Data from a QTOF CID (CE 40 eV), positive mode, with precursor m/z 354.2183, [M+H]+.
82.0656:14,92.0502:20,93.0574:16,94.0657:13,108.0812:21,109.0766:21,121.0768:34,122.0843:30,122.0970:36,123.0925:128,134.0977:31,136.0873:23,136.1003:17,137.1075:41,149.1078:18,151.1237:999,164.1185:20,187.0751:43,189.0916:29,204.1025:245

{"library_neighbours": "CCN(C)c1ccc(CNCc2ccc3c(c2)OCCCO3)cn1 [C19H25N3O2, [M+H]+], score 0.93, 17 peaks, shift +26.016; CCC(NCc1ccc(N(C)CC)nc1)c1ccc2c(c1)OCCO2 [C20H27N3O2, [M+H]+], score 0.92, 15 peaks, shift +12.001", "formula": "C21H27N3O2", "smiles": "CCN(C)c1ccc(CNC(c2ccc3c(c2)OCCO3)C2CC2)cn1"}
